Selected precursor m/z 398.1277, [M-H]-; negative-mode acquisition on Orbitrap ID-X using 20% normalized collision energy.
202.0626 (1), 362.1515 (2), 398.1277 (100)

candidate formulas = C21H22ClN3O3 (0.0 ppm), C11H25N7O5S2 (-2.2 ppm), C15H26FNO8S (-3.4 ppm); 64 CHNOPSFCl formulas within 5 ppm
formula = C21H22ClN3O3
smiles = Cn1c(=O)[nH]c2ccc(C(=O)NCC3(c4ccccc4Cl)CCOCC3)cc21
name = N-{[4-(2-chlorophenyl)oxan-4-yl]methyl}-3-methyl-2-oxo-2,3-dihydro-1H-1,3-benzodiazole-5-carboxamide
